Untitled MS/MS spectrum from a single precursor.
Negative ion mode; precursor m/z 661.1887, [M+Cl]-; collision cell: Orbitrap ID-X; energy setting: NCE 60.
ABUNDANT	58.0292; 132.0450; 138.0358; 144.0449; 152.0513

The [M+Cl]- assignment implies a neutral mass of 661.1887 - 34.9694 = 626.2193 Da.
The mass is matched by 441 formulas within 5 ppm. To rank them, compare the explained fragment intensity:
C37H30F4N2O3 +0.1 ppm, 100%
C26H38N6O8S2 +0.1 ppm, 100%
C36H31N6O3P -0.4 ppm, 100%
C31H32F2N4O8 +0.8 ppm, 100%
Candidates C31H32F2N4O8 and C37H30F4N2O3 share identical fragment coverage; final call C31H32F2N4O8 (+0.8 ppm, RDBE 17).
Given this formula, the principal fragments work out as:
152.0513 C8H7FNO-, loss of C23H25ClFN3O7
138.0358 C7H5FNO-, loss of C24H27ClFN3O7
132.0450 C8H6NO-, loss of C23H26ClF2N3O7
58.0292 C2H4NO-, loss of C29H28ClF2N3O7
Putative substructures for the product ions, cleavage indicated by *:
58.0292 *NC(C)=O
It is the C31H32F2N4O8 compound drawn as CC(=O)NCC1CN(c2ccc(OCC3(O)CCN(c4cc5c(cc4F)c(=O)c(C(=O)O)cn5C4CC4)CC3)c(F)c2)C(=O)O1.
